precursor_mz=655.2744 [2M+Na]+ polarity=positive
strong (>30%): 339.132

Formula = C17H20N2O4
Fragments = 339.132 C17H20N2NaO4+
Instrument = Bruker timsTOF Pro 2
Collision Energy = 40 eV
Ccs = 236.3
